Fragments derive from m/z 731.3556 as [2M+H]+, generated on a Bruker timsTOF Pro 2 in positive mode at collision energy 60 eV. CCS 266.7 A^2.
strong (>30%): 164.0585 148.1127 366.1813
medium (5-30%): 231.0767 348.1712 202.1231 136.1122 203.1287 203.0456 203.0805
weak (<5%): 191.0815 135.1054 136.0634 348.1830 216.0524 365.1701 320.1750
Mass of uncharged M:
365.1739
Neutral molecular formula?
C21H23N3O3
What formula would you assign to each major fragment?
366.1813 C21H24N3O3+; 348.1712 C21H22N3O2+; 231.0767 C12H11N2O3+; 203.0805 C11H11N2O2+; 203.0456 C10H7N2O3+; 202.1231 C13H16NO+; 148.1127 C10H14N+; 136.1122 C9H14N+
Best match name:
7-{[2-oxo-1-(2,4,6-trimethylphenyl)pyrrolidin-3-yl]amino}-3,4-dihydro-2H-1,4-benzoxazin-3-one
In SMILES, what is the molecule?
Cc1cc(C)c(N2CCC(Nc3ccc4c(c3)OCC(=O)N4)C2=O)c(C)c1
